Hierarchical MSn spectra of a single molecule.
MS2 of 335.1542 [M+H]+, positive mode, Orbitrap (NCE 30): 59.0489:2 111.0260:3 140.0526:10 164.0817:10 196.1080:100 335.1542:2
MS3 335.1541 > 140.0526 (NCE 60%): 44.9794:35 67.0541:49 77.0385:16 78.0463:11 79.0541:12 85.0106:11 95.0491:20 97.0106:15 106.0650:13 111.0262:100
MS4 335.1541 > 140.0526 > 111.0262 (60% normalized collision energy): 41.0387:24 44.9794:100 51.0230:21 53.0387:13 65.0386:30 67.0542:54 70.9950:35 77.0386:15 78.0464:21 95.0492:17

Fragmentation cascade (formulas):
C16H23N4O2S+ -(C9H13N3O2)-> C7H10NS+ -(CH3N)-> C6H7S+
Q: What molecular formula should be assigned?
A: C16H22N4O2S
Q: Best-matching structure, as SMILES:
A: COCCn1nc(C)c(NC(=O)N2CCc3sccc3C2)c1C
